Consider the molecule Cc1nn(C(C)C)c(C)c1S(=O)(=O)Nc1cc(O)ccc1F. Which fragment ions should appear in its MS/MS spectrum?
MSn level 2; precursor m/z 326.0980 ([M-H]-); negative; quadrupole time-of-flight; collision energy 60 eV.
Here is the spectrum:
[76.020,12]
[94.054,63]
[95.062,34]
[96.025,3] C5H3FN-
[97.033,3]
[98.017,6]
[105.023,75]
[110.049,9]
[112.020,2]
[118.029,2]
[120.008,5]
[121.077,15] C7H9N2-
[125.028,100]
[137.108,36] C8H13N2-
[138.036,3]
[158.016,10]
[198.069,3]
CCS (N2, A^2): 173.3
